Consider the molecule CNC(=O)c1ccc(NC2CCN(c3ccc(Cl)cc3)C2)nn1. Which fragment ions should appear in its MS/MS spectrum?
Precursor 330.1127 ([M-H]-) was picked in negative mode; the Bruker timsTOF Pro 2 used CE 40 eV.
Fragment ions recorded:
<pre>
93.0461 = 390
94.0414 = 732
107.0622 = 246
118.0408 = 431
126.0112 = 1000
132.0572 = 40
134.0720 = 392
140.0275 = 206
150.0674 = 172
151.0626 = 679
162.0665 = 91
191.0943 = 104
192.0332 = 132
220.0643 = 259
273.0929 = 251
330.1131 = 41
</pre>
